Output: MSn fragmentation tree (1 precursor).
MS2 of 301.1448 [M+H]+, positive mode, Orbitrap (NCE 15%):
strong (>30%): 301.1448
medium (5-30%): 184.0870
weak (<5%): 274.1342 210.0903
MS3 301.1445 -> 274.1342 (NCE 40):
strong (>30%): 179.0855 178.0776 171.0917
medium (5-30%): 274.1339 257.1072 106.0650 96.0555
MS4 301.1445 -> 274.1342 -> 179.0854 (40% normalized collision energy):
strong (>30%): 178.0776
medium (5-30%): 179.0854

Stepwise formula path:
C19H17N4+ -(CHN)-> C18H16N3+
{"formula": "C19H16N4", "smiles": "c1ccc(CNc2c(-c3ccccc3)nc3ncccn23)cc1"}
